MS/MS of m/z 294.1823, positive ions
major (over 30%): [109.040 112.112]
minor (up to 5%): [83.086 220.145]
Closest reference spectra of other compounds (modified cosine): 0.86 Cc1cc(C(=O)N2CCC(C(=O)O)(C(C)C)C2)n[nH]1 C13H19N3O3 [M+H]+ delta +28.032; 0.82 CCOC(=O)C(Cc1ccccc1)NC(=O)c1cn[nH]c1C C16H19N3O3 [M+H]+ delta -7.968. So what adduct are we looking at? [M+H]+. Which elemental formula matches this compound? C15H23N3O3. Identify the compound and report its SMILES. CCOC(=O)C1(C(C)C)CCN(C(=O)c2cc(C)n[nH]2)C1. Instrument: Bruker timsTOF Pro 2. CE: 40 eV. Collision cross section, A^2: 170.0.
